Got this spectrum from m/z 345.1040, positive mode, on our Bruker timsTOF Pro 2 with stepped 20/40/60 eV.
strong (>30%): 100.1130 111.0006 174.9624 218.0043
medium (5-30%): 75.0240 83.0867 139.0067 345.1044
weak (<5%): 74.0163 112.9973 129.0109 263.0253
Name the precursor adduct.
[M+H]+
Give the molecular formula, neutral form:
C15H21ClN2O3S
Putative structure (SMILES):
CC(NS(=O)(=O)c1ccc(Cl)cc1)C(=O)NC1(C(C)C)CC1
